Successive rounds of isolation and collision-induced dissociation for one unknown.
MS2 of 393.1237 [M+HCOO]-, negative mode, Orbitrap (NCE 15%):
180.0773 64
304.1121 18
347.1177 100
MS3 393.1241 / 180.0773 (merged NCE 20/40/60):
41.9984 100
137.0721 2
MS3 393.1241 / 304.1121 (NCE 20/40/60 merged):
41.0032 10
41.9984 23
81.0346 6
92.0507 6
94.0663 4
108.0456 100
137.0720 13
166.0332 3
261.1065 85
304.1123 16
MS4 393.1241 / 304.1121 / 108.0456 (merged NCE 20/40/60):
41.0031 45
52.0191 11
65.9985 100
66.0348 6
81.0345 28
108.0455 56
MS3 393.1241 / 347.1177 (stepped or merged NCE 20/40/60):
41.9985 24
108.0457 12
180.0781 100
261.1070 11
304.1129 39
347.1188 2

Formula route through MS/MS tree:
C17H21N4O5S-, minus C9H11NO3S gives C8H10N3O2-
C17H21N4O5S-, minus CH2O2 gives C16H19N4O3S-
Formula:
C16H20N4O3S
Predicted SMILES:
CC(Cc1ccsc1)NC(=O)NCc1cn(C2CC2)c(=O)[nH]c1=O
